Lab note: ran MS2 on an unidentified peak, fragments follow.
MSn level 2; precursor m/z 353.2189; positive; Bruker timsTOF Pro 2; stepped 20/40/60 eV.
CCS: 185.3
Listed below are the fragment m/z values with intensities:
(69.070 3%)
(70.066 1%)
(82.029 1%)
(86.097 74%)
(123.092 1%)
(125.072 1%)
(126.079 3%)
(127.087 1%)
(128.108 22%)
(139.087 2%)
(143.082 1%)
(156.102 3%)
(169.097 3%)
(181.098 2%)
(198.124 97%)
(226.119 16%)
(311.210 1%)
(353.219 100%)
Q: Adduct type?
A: [M+H]+
Q: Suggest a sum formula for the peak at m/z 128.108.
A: C7H14NO+
Q: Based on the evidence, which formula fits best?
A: C17H28N4O4
Q: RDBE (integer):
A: 6
Q: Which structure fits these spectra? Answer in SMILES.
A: CC(=O)NC(C(=O)N1CC(OCc2nnc(C(C)C)o2)C1)C(C)(C)C
